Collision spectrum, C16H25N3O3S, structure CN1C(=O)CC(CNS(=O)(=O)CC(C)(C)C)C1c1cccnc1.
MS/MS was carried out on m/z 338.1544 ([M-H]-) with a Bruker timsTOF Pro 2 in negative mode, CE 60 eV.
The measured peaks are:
78.9744   1.000 HNO2S-, 63.9630   0.382 O2S-, 150.0587   0.282 C5H12NO2S-, 158.0481   0.257 C9H6N2O-, 173.0724   0.190 C10H9N2O-, 183.0430   0.063, 150.0647   0.049, 91.9805   0.029 CH2NO2S-, 183.0128   0.025
